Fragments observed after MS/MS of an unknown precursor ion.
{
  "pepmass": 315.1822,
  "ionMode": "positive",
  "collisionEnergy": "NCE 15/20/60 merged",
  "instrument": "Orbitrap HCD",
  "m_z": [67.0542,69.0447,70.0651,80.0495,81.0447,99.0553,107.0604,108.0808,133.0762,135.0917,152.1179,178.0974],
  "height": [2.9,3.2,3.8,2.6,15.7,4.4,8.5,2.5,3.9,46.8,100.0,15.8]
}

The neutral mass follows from [M+H]+ as 315.1822 - 1.0073 = 314.1749 Da.
Candidates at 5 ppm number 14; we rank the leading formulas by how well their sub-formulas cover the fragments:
C14H23FN4O3 -1.6 ppm, 100%
C17H22N4O2 +2.1 ppm, 100%
C10H22N10S -0.1 ppm, 90%
Equal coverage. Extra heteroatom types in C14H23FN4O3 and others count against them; C17H22N4O2 stands (+2.1 ppm, RDBE 9).
With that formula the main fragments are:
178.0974 C9H12N3O+, loss of C8H11NO
152.1179 C8H14N3+, loss of C9H9NO2
135.0917 C8H11N2+, loss of C9H12N2O2
107.0604 C6H7N2+, loss of C11H16N2O2
81.0447 C4H5N2+, loss of C13H18N2O2
Substructures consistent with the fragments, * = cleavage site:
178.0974 *C(=O)N1CCCCC1c1ccn[nH]1
152.1179 *N1CCCCC1c1ccn[nH]1
135.0917 *CCCCC(*)c1ccn[nH]1
107.0604 *CCC(*)c1ccn[nH]1
What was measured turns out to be COCc1cccc(NC(=O)N2CCCCC2c2ccn[nH]2)c1, i.e. C17H22N4O2.
